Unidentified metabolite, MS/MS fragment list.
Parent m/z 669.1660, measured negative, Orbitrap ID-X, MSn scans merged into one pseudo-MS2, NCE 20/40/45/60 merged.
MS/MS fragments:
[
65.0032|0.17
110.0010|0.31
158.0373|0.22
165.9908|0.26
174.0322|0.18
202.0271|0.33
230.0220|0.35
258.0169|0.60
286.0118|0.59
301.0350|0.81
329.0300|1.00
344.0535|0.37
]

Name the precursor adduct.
[M-H]-
Best-fit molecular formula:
C29H34O18
Compound:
Limocitrin 3-O-sophoroside
Structure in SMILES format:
COc1cc(-c2oc3c(OC)c(O)cc(O)c3c(=O)c2OC2OC(CO)C(O)C(O)C2OC2OC(CO)C(O)C(O)C2O)ccc1O
